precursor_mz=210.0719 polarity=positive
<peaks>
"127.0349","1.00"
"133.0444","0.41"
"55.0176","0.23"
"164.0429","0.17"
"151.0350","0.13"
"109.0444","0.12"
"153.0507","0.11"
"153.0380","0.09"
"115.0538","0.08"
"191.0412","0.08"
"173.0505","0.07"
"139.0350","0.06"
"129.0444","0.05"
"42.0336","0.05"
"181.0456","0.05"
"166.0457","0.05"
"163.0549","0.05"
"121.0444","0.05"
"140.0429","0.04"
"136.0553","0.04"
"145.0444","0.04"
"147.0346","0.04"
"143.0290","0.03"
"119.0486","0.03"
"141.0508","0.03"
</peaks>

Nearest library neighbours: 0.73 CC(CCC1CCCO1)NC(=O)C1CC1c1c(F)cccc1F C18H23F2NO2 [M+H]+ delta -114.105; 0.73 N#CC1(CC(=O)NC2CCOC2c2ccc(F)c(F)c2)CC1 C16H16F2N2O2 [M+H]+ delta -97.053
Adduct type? [M+H-H2O]+
Which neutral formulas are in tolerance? C6H12ClF2N5 (+1.1 ppm), C14H10FNO (+2.4 ppm), C11H11F2NO2 (-2.6 ppm), C7H18NO3PS (+3.0 ppm), C6H17N3O2S2 (-4.5 ppm); 6 CHNOPSFCl formulas within 5 ppm
State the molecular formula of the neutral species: C11H11F2NO2
Peaks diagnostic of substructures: 109.0444 = fluorobenzyl
Connectivity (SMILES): N1CC(C(=O)O)C(c2ccc(F)cc2F)C1
Record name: (3S,4R)-4-(2,4-DIFLUOROPHENYL)PYRROLIDINE-3-CARBOXYLIC ACID
Instrument: Orbitrap ID-X
CE: NCE 60
